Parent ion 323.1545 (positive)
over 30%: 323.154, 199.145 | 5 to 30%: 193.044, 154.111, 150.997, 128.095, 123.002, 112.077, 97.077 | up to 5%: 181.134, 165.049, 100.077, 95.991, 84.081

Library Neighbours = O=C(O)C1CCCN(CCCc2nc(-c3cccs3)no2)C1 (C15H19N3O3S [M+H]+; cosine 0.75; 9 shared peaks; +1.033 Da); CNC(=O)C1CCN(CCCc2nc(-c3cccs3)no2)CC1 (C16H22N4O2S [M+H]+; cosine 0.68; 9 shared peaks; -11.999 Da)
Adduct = [M+H]+
Formula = C15H22N4O2S
Groups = alcohol, tertiary amine, piperazine, thiophene
Smiles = OCCN1CCN(CCCc2nc(-c3cccs3)no2)CC1
Name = 2-(4-{3-[3-(thiophen-2-yl)-1,2,4-oxadiazol-5-yl]propyl}piperazin-1-yl)ethan-1-ol
Instrument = Bruker timsTOF Pro 2
Collision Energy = stepped 20/40/60 eV
Ccs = 170.2
